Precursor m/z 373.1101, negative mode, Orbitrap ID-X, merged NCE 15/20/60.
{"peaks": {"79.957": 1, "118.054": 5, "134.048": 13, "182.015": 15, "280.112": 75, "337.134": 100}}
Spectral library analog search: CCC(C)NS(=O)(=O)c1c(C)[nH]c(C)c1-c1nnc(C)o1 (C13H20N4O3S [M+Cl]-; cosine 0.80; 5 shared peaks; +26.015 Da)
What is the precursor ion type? [M+Cl]-
Which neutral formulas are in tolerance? C9H23N8O2PS (+1.4 ppm), C15H22N4O3S (-1.7 ppm), C15H28ClO4P (-2.0 ppm), C16H23N2O4P (+3.4 ppm), C15H19FN4O4 (+4.9 ppm); 22 CHNOPSFCl formulas within 5 ppm
Deduce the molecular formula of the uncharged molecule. C15H22N4O3S
Report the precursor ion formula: C15H22ClN4O3S-
What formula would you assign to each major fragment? 337.134 C15H21N4O3S-
Can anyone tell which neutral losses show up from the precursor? ClH (hydrogen chloride) to 337.134
Enter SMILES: Cc1nnc(-c2c(C)[nH]c(C)c2S(=O)(=O)N2CCCC(C)C2)o1
